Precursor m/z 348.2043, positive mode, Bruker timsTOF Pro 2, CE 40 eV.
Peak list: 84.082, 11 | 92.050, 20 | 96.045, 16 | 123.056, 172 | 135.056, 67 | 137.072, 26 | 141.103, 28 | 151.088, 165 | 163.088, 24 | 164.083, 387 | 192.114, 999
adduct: [M+H]+
neutral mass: 347.1957
precursor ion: C17H26N5O3+
fragments: 192.114 C10H14N3O+, 164.083 C8H10N3O+, 151.088 C8H11N2O+, 135.056 C7H7N2O+, 123.056 C6H7N2O+
formula: C17H25N5O3
rdbe: 8
groups: amide; lactam; tertiary amine; pyrimidine
smiles: N1(CC(=O)NC2CCCCNC2=O)CCc2ncnc(OCC)c2C1
